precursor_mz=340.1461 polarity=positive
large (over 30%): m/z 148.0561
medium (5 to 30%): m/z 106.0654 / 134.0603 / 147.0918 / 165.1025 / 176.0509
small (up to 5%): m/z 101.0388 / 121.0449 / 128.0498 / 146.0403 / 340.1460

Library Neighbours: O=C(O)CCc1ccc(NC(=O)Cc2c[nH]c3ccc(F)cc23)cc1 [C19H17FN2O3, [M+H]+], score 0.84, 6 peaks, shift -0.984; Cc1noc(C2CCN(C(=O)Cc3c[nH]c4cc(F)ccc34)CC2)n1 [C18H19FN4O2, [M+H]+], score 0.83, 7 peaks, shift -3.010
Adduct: [M+H]+
Neutral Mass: 339.1383
Candidate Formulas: C19H18FN3O2 (+1.5 ppm), C12H26N3O4PS (+1.9 ppm), C11H25N5O3S2 (-3.1 ppm), C15H27Cl2NO3 (+6.0 ppm), C10H22ClN7O4 (-9.9 ppm); 50 CHNOPSFCl formulas within 10 ppm
Formula: C19H18FN3O2
Fragments: 176.0509 C10H7FNO+; 165.1025 C9H13N2O+; 148.0561 C9H7FN+; 147.0918 C9H11N2+; 134.0603 C8H8NO+; 128.0498 C9H6N+; 106.0654 C7H8N+; 101.0388 C8H5+
Smiles: CNC(=O)Cc1ccccc1NC(=O)Cc1c[nH]c2cc(F)ccc12
Name: 2-{2-[2-(6-fluoro-1H-indol-3-yl)acetamido]phenyl}-N-methylacetamide
Instrument: Bruker timsTOF Pro 2
Collision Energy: 20/40/60 eV combined
Ccs: 181.0
